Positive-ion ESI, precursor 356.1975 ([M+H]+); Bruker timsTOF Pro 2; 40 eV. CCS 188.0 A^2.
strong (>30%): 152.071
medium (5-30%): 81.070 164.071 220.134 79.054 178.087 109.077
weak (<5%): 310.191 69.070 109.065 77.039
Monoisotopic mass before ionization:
355.1896
Determine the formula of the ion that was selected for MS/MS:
C20H26N3O3+
Note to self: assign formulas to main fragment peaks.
164.071 C9H10NO2+; 152.071 C8H10NO2+; 81.070 C6H9+
Fragment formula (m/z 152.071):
C8H10NO2+
Neutral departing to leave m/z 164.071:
C11H16N2O
Identify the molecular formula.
C20H25N3O3
Ring/double-bond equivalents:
10
Anyone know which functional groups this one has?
amide; imide; pyridine
Resolved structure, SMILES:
Cc1cccc(NC(=O)C(CC(C)C)N2C(=O)C3CC=CCC3C2=O)n1
Identity:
2-(1,3-dioxo-2,3,3a,4,7,7a-hexahydro-1H-isoindol-2-yl)-4-methyl-N-(6-methylpyridin-2-yl)pentanamide
